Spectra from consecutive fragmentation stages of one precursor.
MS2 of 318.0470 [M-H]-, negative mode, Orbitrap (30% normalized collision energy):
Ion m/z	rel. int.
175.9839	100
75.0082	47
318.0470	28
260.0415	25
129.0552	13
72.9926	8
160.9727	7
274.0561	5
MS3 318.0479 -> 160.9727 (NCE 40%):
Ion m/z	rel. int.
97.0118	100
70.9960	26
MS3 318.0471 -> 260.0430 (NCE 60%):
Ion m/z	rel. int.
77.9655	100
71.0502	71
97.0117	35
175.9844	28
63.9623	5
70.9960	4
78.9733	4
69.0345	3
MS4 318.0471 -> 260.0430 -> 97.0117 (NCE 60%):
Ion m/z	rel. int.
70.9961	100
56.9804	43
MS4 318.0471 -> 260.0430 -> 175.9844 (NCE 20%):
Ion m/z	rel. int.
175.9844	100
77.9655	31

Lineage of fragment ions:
C12H16NO5S2- -(C7H11NO3)-> C5H5O2S2-
C12H16NO5S2- -(C2H2O2)-> C10H14NO3S2- -(C5H9NO3S)-> C5H5S-
C12H16NO5S2- -(C2H2O2)-> C10H14NO3S2- -(C5H8O)-> C5H6NO2S2-
Deduce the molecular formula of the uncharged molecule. C12H17NO5S2. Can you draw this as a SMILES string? Cc1ccsc1S(=O)(=O)N1CCC(OCC(=O)O)CC1.
